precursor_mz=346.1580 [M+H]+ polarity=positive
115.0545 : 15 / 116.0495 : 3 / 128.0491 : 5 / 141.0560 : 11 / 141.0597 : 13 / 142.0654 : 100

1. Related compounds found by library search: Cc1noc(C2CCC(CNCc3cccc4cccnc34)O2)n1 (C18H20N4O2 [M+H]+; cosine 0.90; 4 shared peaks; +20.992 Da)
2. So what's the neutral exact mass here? 345.1511
3. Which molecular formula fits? C18H23N3O2S
4. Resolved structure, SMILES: C12CCCN1CC(C)N(S(=O)(=O)Cc1cccc3cccnc13)C2
5. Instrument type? Bruker timsTOF Pro 2
6. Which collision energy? 60 eV
7. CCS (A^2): 257.0
